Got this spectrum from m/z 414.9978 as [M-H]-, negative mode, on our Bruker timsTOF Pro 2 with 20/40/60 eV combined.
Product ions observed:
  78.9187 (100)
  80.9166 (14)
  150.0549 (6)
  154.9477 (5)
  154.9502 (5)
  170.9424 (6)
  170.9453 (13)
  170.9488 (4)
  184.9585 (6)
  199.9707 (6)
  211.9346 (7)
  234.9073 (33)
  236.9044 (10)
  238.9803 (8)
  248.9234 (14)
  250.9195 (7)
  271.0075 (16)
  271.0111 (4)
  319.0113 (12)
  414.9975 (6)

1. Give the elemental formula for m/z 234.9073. C6H4BrO3S-
2. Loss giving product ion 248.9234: C8H10N2O2
3. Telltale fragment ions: 78.9187 = bromide
4. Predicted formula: C15H17BrN2O5S
5. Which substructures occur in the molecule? amide; methoxy; sulfonamide; benzene ring; furan; aryl bromide
6. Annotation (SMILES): COc1ccc(Br)cc1S(=O)(=O)N(C)CC(=O)NCc1ccco1
